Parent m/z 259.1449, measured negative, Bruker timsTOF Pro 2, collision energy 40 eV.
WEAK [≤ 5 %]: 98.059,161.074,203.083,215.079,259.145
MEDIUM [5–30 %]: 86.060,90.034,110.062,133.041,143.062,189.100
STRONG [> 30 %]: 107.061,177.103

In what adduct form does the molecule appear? [M-H]-
Monoisotopic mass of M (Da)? 260.1525
Elemental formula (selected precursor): C15H19N2O2-
Write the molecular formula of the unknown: C15H20N2O2
Give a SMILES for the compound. CC(C)C(=O)Nc1cccc(NC(=O)C2CC2C)c1
